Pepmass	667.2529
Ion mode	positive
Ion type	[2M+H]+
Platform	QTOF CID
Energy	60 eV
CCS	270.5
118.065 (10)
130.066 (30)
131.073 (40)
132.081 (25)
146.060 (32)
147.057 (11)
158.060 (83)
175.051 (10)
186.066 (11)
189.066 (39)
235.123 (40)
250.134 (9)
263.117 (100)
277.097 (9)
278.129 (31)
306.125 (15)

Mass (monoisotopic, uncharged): 333.1226
Formula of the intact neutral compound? C18H15N5O2
Deduce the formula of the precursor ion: C36H31N10O4+
Unsaturation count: 14
Give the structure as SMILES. c1(-n2cc(C(=O)Nc3ccc4c(c3)C(=O)NC4)nn2)cccc(C)c1
Identity: 1-(3-methylphenyl)-N-(3-oxo-2,3-dihydro-1H-isoindol-5-yl)-1H-1,2,3-triazole-4-carboxamide
